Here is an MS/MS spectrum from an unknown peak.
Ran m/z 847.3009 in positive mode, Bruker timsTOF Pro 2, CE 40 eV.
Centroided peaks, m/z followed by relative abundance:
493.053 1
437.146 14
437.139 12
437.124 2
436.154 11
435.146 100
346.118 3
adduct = [2M+Na]+
formula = C23H25ClN2O3
smiles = C1CC(CNC(=O)c2ccc3c(c2)CCC(=O)N3C)(c2ccccc2Cl)CCO1
name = N-{[4-(2-chlorophenyl)oxan-4-yl]methyl}-1-methyl-2-oxo-1,2,3,4-tetrahydroquinoline-6-carboxamide
